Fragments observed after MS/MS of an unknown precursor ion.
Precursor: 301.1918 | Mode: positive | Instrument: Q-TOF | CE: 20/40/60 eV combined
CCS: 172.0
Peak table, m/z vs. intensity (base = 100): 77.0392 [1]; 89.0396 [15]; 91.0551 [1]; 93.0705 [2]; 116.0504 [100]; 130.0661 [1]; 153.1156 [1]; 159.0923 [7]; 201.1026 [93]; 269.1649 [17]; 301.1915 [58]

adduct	[M+H]+
formula	C18H24N2O2
smiles	COC1CCCC1C1COCCN1Cc1cccc(C#N)c1
name	3-{[3-(2-methoxycyclopentyl)morpholin-4-yl]methyl}benzonitrile
